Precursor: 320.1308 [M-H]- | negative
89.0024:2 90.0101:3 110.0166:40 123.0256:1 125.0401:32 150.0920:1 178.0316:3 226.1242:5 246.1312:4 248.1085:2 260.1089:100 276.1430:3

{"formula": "C17H20FNO4", "groups": "carboxylic acid, amide, methoxy, benzene ring, pyrrolidine, aryl fluoride", "smiles": "O=C(c1ccc(F)c(OC)c1)N1C(C(=O)O)CC2CCCCC21", "instrument": "Bruker timsTOF Pro 2", "collision_energy": "40 eV", "ccs": "172.6"}
